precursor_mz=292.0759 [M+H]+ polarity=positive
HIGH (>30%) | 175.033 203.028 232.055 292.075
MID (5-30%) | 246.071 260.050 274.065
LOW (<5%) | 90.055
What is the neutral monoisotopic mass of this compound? 291.0678
Which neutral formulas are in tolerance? C21H9NO (+0.7 ppm), C13H13N3O3S (+3.0 ppm), C12H15ClFNO4 (+4.3 ppm), C16H9F4N (+5.2 ppm); 49 CHNOPSFCl formulas within 10 ppm
Neutral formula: C13H13N3O3S
Fragment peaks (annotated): 274.065 C13H12N3O2S+, 260.050 C12H10N3O2S+, 246.071 C12H12N3OS+, 232.055 C11H10N3OS+, 203.028 C10H7N2OS+, 175.033 C9H7N2S+, 90.055 C3H8NO2+
Structural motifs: ester; amide; methoxy; pyridine; thiazole
Compound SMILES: COC(=O)CNC(=O)Cc1csc(-c2cccnc2)n1
MS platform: Bruker timsTOF Pro 2
Collision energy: 20 eV
Collision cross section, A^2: 167.0
